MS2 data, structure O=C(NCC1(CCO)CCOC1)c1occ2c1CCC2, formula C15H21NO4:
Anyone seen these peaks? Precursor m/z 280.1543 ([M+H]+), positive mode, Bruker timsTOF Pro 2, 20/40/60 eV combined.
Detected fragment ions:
77.0396 13.2 C6H5+
79.0550 2.5 C6H7+
109.0656 2.5 C7H9O+
128.1078 3.8 C7H14NO+
135.0448 100.0 C8H7O2+
152.0717 5.9 C8H10NO2+
154.0867 2.7 C8H12NO2+
164.0715 4.2 C9H10NO2+
262.1445 18.6 C15H20NO3+
280.1548 85.4 C15H22NO4+
Collision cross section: 164.2
